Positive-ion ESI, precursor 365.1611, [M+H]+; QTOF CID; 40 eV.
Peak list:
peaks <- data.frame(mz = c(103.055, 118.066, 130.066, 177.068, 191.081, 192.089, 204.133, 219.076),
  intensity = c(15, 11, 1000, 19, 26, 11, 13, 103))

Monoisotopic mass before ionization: 364.1535. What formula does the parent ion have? C20H21N4O3+. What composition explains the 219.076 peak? C11H11N2O3+. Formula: C20H20N4O3. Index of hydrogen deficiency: 13. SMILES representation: CC(=O)Nc1cc(NC(C)=O)cc(C(=O)NCc2cc3ccccc3[nH]2)c1.
